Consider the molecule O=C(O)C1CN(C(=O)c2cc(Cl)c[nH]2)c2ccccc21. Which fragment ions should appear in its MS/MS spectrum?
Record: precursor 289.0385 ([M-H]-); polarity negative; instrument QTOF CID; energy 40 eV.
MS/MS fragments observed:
     peak_mz          int        label
      89.998            3        C5NO-
      98.988           20     C4H2ClN-
      99.996           83     C4H3ClN-
     116.051          100       C8H6N-
     118.067           76       C8H8N-
     124.991            4    C5H2ClN2-
     126.984            9    C5H2ClNO-
     127.991            6    C5H3ClNO-
     166.067            2
     245.049           26 C13H10ClN2O-
